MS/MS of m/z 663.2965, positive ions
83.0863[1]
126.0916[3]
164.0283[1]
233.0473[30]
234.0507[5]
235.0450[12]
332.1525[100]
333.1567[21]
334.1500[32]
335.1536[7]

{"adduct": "[2M+H]+", "neutral_mass": "331.1451", "formula": "C18H22ClN3O", "groups": "amide, benzene ring, piperidine, pyrazole, aryl chloride", "smiles": "O=C(c1ccc(-n2nc(C)c(Cl)c2C)cc1)N1CCC(C)CC1", "name": "1-[4-(4-chloro-3,5-dimethyl-1H-pyrazol-1-yl)benzoyl]-4-methylpiperidine", "instrument": "Bruker timsTOF Pro 2", "collision_energy": "60 eV", "ccs": "263.4"}
